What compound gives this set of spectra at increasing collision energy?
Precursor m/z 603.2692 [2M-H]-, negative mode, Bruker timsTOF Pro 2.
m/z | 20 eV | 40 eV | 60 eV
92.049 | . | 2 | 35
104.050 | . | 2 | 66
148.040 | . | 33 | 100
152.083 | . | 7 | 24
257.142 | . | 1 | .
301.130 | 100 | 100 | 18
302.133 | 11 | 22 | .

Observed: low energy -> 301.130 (C15H17N4O3-) base peak; high energy -> 148.040 (C8H6NO2-) base peak.
fragments	301.130 C15H17N4O3-, 152.083 C7H10N3O-, 148.040 C8H6NO2-, 104.050 C7H6N-, 92.049 C6H6N-
formula	C15H18N4O3
smiles	CC(C)n1cc(C(=O)NC(Cc2ccncc2)C(=O)O)cn1
